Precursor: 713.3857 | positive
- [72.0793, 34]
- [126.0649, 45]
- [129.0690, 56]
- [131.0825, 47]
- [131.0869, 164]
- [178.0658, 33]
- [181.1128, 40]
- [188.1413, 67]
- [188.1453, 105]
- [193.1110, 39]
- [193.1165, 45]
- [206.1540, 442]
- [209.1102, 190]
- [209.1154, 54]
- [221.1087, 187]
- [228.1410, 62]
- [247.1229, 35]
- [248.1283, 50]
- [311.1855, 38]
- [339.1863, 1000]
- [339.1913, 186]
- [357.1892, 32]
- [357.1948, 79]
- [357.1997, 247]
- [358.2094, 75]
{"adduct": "[2M+H]+", "formula": "C21H25FN2O2", "precursor_ion": "C42H51F2N4O4+", "fragments": "339.1863 C21H24FN2O+; 221.1087 C12H14FN2O+; 206.1540 C13H20NO+", "smiles": "CN(CC(O)CCc1ccccc1)C1CCN(c2ccccc2F)C1=O", "instrument": "Bruker timsTOF Pro 2", "collision_energy": "60 eV", "ccs": "258.6"}
